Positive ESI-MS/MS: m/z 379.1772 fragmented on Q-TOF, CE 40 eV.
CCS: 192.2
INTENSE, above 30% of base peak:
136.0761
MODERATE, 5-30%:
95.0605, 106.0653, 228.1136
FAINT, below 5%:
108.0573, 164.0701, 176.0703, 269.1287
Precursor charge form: [M+H]+
How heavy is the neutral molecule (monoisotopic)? 378.1692
Which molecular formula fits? C21H22N4O3
Fragmentation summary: 136.0761 C8H10NO+, 106.0653 C7H8N+, 95.0605 C5H7N2+
Does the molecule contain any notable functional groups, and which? amide; methoxy; aniline nitrogen; benzene ring
Structure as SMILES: COc1cccc(NC(=O)CN(Cc2nc(C3CC3)no2)c2ccccc2)c1
